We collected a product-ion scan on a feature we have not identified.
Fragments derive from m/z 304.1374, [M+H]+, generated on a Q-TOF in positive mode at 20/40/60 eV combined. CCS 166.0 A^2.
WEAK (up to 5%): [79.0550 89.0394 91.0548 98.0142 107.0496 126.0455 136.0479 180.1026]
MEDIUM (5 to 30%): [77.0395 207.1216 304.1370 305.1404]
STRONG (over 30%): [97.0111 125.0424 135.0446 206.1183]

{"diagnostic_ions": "91.0548 = benzyl/tropylium, 77.0395 = phenyl", "formula": "C17H21NO2S", "rdbe": "8", "name": "3-({ethyl[1-(thiophen-3-yl)propan-2-yl]amino}methyl)benzoic acid", "smiles": "CCN(Cc1cccc(C(=O)O)c1)C(C)Cc1ccsc1"}
